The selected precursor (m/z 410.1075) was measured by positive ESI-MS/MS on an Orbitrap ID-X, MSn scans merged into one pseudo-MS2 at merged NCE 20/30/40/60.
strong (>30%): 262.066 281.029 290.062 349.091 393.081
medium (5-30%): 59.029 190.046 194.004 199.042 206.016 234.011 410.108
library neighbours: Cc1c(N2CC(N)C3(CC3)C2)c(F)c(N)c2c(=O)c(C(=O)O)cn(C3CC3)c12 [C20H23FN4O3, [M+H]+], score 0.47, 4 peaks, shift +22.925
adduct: [M+H]+
neutral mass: 409.1005
candidate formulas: C19H18ClF2N3O3 (-0.6 ppm), C11H22ClF2N5O5S (+1.0 ppm), C16H21F2NO7S (-1.1 ppm), C14H24ClN5O3S2 (-1.7 ppm); 99 CHNOPSFCl formulas within 5 ppm
formula: C19H18ClF2N3O3
fragments: 393.081 C19H16ClF2N2O3+, 349.091 C18H16ClF2N2O+, 281.029 C13H8ClF2N2O+
class: Quinolines and derivatives / Quinoline carboxylic acids
smiles: c1(Cl)c(N2CC(N)C3(CC3)C2)c(F)cc2c(=O)c(C(=O)O)cn(C3CC3F)c12
name: Sitafloxacin
